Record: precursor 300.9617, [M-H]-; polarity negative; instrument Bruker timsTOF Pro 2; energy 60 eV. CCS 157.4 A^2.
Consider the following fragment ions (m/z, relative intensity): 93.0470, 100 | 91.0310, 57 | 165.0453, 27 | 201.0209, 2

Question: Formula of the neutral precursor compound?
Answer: C11H8Cl2N2O2S
Question: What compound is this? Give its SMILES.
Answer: O=S(=O)(Nc1cccnc1)c1cc(Cl)ccc1Cl
Question: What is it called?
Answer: 2,5-dichloro-N-(pyridin-3-yl)benzene-1-sulfonamide
